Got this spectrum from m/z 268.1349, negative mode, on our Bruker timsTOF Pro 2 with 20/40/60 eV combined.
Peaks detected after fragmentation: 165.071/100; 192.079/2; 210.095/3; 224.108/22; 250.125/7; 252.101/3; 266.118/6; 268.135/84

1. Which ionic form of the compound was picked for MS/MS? [M-H]-
2. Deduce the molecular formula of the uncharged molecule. C17H19NO2
3. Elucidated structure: CC(O)CNC(=O)c1ccccc1Cc1ccccc1
